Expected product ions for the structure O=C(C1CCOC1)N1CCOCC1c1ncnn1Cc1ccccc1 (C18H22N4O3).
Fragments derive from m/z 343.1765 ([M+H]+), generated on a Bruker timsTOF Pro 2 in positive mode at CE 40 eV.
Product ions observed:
**+++ (> 30 %)** 91.055 [C7H7+] 160.087 [C9H10N3+]
**++ (5–30 %)** 86.061 [C4H8NO+] 245.140 [C13H17N4O+] 202.098 [C11H12N3O+]
**+ (≤ 5 %)** 142.086 [C7H12NO2+] 174.104 [C10H12N3+]
CCS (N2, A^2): 179.1
